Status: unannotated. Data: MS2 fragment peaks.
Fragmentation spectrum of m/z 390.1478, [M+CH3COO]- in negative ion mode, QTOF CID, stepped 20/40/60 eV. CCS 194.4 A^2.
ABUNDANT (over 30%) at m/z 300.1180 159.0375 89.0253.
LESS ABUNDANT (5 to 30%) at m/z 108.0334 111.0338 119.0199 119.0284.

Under [M+CH3COO]-, neutral M equals 390.1478 - 59.0139 = 331.1339 Da.
Formula: C17H18FN3O3, +2.2 ppm, RDBE 10 (one of 55 candidates at 10 ppm).
Interpreting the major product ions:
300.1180 C16H15FN3O2-, loss of C3H6O3
119.0284 C8H4F-, loss of C11H17N3O5
108.0334 C5H4N2O-, loss of C14H17FNO4
Fragment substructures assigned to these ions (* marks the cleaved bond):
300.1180 *Cc1ncc2c(n1)CCN(C(C(=O)O)c1ccccc1F)C2
It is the C17H18FN3O3 compound drawn as COCc1ncc2c(n1)CCN(C(C(=O)O)c1ccccc1F)C2.
